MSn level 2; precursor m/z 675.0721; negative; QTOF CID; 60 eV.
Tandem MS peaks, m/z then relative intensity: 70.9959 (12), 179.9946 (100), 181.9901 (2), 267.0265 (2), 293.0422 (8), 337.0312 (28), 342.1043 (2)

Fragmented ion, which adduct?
[2M-H]-
Which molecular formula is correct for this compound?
C14H14N2O4S2
Tentative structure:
Cc1nc(-c2cccs2)sc1C(=O)N1CCOC(C(=O)O)C1
